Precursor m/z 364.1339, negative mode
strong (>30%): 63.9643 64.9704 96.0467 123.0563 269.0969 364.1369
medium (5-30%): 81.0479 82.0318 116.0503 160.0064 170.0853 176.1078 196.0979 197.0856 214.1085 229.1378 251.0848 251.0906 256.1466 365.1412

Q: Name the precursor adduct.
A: [M-H]-
Q: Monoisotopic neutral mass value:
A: 365.1409
Q: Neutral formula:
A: C17H23N3O4S
Q: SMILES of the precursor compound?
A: Cc1noc(C)c1S(=O)(=O)NCc1ccc(CN2CCOCC2)cc1
Q: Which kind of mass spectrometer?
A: Bruker timsTOF Pro 2
Q: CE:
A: 40 eV
Q: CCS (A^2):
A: 189.6
